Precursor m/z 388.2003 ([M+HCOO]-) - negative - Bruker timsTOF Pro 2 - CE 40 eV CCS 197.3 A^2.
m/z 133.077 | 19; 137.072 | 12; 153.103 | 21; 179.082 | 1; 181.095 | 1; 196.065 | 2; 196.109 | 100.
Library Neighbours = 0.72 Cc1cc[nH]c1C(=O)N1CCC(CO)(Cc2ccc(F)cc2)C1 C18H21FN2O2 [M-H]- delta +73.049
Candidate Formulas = C16H30N3O3P (-1.1 ppm), C18H25N5O2 (+3.7 ppm), C14H31ClFN3O3 (-5.0 ppm), C13H23F2N9 (-6.9 ppm), C23H25N3 (-8.0 ppm); 26 CHNOPSFCl formulas within 10 ppm
Formula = C18H25N5O2
Precursor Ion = C19H26N5O4-
Fragments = 196.109 C9H14N3O2-, 153.103 C8H13N2O-, 133.077 C8H9N2-
Groups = lactam; urea; pyrimidine
Smiles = O=C1CCC(NC(=O)NCCc2cnc(C3CC3)nc2)C2(CCC2)N1
